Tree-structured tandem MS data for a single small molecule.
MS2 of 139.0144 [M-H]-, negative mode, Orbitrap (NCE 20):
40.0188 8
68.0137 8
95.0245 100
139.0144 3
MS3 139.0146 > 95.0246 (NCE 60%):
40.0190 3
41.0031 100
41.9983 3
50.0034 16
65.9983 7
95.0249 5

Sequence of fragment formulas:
C5H3N2O3- -(CO2)-> C4H3N2O-
1. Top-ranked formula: C5H4N2O3
2. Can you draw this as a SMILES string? O=C(O)c1n[nH]ccc1=O
